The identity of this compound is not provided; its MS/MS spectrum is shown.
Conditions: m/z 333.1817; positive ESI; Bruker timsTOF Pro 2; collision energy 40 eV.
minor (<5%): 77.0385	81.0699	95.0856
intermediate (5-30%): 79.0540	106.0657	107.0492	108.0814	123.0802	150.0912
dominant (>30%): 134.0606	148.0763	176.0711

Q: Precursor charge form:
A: [M+H]+
Q: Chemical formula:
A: C18H24N2O4
Q: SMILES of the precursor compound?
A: CC(=O)Nc1cccc(C(=O)NC2(CC(=O)O)CCCCC2)c1C
